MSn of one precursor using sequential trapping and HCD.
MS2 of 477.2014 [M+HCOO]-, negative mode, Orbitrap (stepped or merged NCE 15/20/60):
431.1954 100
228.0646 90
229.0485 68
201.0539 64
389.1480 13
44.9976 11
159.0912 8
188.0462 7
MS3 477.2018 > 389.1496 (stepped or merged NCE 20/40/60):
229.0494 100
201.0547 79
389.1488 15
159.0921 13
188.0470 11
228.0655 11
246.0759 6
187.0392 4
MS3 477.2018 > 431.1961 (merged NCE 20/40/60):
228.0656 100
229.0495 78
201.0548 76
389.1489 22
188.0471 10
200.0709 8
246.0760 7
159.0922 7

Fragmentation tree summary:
C27H29N2O6- -(C4H8O2)-> C23H21N2O4-
C27H29N2O6- -(CH2O2)-> C26H27N2O4-
formula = C26H28N2O4
smiles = c1(=O)cc(C)c2cc(CCC(=O)NCCc3c[nH]c4ccccc34)c(OC(C)C)cc2o1
